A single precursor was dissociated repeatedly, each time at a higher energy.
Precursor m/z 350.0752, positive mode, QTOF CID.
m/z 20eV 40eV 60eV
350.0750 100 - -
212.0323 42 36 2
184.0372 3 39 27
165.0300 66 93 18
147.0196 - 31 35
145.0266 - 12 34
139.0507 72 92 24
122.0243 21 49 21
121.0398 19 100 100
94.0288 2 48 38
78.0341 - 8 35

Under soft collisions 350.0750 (C16H11F3N3O3+) leads; under hard collisions 121.0398 (C6H5N2O+) leads.
1. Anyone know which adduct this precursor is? [M+H]+
2. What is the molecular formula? C16H10F3N3O3
3. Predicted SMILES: O=C(Nc1cc(-c2ccc(C(F)(F)F)cc2)no1)c1cc[nH]c(=O)c1
